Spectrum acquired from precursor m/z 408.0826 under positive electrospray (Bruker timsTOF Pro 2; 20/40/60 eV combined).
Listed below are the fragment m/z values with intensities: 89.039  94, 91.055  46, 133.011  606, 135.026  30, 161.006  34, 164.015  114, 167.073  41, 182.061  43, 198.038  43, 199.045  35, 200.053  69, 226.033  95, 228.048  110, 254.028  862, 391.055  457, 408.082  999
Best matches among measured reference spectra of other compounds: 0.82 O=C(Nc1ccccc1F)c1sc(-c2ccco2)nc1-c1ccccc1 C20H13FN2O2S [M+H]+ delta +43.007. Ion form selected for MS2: [M+H]+. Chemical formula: C21H14FN3O3S. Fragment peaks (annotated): 391.055 C21H12FN2O3S+, 228.048 C13H10NOS+, 164.015 C8H3FNO2+. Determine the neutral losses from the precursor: H3N (ammonia) to 391.055. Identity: N-(3-carbamoyl-4-fluorophenyl)-2-(furan-2-yl)-4-phenyl-1,3-thiazole-5-carboxamide. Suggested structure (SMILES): NC(=O)c1cc(NC(=O)c2sc(-c3ccco3)nc2-c2ccccc2)ccc1F.
